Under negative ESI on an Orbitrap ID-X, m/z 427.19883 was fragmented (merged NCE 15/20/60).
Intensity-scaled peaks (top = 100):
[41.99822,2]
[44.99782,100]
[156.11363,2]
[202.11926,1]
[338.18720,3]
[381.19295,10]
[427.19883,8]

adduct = [M+HCOO]-
formula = C21H26N4O3
smiles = NC(=O)NCC1CCCN(C(=O)NCc2ccccc2Oc2ccccc2)C1
name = 3-[(carbamoylamino)methyl]-N-[(2-phenoxyphenyl)methyl]piperidine-1-carboxamide
